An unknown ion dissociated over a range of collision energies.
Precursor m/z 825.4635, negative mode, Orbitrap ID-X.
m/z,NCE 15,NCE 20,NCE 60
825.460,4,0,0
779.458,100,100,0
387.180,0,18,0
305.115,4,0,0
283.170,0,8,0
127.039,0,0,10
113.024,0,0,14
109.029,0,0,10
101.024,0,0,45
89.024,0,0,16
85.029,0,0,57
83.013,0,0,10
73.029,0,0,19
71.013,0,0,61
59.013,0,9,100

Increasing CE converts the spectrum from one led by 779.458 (C42H67O13-) to one led by 59.013 (C2H3O2-).
1. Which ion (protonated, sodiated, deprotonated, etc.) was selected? [M+HCOO]-
2. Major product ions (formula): 779.458 C42H67O13-; 127.039 C6H7O3-; 113.024 C5H5O3-; 109.029 C6H5O2-; 101.024 C4H5O3-; 89.024 C3H5O3-; 85.029 C4H5O2-; 83.013 C4H3O2-
3. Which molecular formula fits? C42H68O13
4. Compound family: Prenol lipids
5. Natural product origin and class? Terpenoids / Triterpenoids
6. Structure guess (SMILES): CC12CCC3C(C)(CO)C(OC4OC(C)C(O)C(OC5OC(CO)C(O)C(O)C5O)C4O)CCC3(C)C1C=CC1=C3CC(C)(C)CCC3(CO)C(O)CC12C
7. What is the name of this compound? saikosaponin B
